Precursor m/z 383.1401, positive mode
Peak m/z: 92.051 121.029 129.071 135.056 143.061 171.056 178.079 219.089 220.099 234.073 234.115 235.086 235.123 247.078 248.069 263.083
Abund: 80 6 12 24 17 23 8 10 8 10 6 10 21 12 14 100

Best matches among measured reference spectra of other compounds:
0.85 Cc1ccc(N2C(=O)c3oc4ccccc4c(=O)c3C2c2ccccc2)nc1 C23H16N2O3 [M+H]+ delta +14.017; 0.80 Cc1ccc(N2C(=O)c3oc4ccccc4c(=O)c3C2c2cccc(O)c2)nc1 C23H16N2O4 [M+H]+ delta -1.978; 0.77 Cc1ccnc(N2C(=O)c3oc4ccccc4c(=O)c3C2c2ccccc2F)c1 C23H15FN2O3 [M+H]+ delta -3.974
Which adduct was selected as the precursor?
[M+H]+
Possible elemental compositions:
C14H24F5O4P (-1.1 ppm), C24H18N2O3 (+2.8 ppm), C16H25F2O6P (-7.5 ppm), C17H25ClF2O5 (-7.9 ppm), C18H23FN2O4S (-9.0 ppm); 127 CHNOPSFCl formulas within 10 ppm
Formula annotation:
C24H18N2O3
Label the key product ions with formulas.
263.083 C16H11N2O2+, 247.078 C17H11O2+, 235.086 C15H11N2O+, 135.056 C7H7N2O+, 92.051 C6H6N+
Which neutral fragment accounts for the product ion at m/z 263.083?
C8H8O
Canonical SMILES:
Cc1ccc(C2c3c(oc4ccccc4c3=O)C(=O)N2c2ccc(C)cn2)cc1
Compound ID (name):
1-(4-methylphenyl)-2-(5-methylpyridin-2-yl)-1H,2H,3H,9H-chromeno[2,3-c]pyrrole-3,9-dione
Which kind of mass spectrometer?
Bruker timsTOF Pro 2
CE:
60 eV
CCS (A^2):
192.6
